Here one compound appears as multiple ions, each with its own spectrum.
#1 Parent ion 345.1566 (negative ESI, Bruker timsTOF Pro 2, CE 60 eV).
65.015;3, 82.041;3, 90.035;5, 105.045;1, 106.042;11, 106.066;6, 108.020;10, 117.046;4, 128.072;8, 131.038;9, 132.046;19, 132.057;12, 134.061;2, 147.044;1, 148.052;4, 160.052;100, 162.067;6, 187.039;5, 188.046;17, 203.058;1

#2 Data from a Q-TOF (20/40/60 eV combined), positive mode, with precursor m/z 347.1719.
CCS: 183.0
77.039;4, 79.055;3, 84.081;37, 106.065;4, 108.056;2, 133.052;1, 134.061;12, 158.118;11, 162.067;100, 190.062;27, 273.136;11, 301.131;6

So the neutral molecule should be 346.1639 from 345.1566 as [M-H]-; 346.1646 from 347.1719 as [M+H]+.
What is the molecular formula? C17H22N4O4. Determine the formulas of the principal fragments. from the [M+H]+ precursor, 190.062 C9H8N3O2+, 162.067 C8H8N3O+, 158.118 C8H16NO2+, 134.061 C8H8NO+, 84.081 C5H10N+. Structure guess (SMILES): CCOC(=O)C1(NC(=O)Cc2c(C)[nH]c3ccnn3c2=O)CCCC1.
